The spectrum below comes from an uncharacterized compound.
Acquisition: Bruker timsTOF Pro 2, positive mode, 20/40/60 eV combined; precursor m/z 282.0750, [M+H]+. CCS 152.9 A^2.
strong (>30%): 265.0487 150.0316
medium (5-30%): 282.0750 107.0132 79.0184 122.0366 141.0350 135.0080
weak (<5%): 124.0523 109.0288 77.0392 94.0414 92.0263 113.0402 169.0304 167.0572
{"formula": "C11H11F4NO3", "smiles": "C(N)(=O)c1cc(OC)ccc1OCC(F)(F)C(F)F", "name": "5-methoxy-2-(2,2,3,3-tetrafluoropropoxy)benzamide"}
